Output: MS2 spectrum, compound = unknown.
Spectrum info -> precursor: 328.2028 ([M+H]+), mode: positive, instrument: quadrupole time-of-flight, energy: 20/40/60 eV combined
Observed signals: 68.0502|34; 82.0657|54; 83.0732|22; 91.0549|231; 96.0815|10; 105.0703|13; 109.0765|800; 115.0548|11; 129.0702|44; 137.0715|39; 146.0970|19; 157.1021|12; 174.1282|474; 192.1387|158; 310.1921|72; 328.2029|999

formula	C19H25N3O2
smiles	C(C(=O)N1CCCC(CO)(c2ccccc2)C1)c1c(C)n[nH]c1C
